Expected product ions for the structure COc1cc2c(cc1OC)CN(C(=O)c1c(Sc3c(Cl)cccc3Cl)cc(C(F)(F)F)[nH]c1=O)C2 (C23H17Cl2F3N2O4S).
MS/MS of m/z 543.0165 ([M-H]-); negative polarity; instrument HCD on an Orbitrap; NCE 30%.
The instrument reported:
144.9612 : 48 C6H3Cl2- / 176.9333 : 92 C6H3Cl2S- / 193.9886 : 35 / 219.9676 : 89 C7HF3NO2S- / 329.9594 : 18 / 363.0582 : 41 / 507.0385 : 38 C23H15ClF3N2O4S- / 543.0150 : 100 C23H16Cl2F3N2O4S-
